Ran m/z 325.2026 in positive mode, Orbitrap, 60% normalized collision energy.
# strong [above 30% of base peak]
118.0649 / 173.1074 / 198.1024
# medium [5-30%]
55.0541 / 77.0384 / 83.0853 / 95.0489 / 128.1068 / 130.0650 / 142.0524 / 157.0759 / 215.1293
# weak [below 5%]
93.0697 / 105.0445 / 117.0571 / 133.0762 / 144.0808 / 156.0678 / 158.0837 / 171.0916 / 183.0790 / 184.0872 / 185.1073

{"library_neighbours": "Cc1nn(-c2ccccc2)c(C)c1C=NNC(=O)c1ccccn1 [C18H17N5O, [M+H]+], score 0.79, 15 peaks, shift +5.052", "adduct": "[M+H]+", "formula": "C19H24N4O", "precursor_ion": "C19H25N4O+", "diagnostic_ions": "77.0384 = phenyl", "groups": "amide, benzene ring, pyrazole", "smiles": "Cc1nn(-c2ccccc2)c(C)c1C=NNC(=O)C1CCCCC1"}
